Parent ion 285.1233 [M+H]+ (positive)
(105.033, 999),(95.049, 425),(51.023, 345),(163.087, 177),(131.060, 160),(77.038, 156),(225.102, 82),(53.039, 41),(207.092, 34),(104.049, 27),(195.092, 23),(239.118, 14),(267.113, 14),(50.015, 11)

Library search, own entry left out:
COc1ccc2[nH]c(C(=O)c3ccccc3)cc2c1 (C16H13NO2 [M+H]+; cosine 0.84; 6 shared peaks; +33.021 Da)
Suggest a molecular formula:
C16H16N2O3
For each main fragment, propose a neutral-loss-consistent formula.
225.102 C14H13N2O+; 163.087 C9H11N2O+; 131.060 C8H7N2+; 105.033 C7H5O+; 77.038 C6H5+
Structurally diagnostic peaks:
105.033 = benzoyl; 77.038 = phenyl
Ring/double-bond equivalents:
10
Elucidated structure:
O=C(Nc1ccccc1NC(=O)COC)c1ccccc1
Which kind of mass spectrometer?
Orbitrap ID-X, MSn scans merged into one pseudo-MS2
Which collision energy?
NCE 20/30/40/60 merged
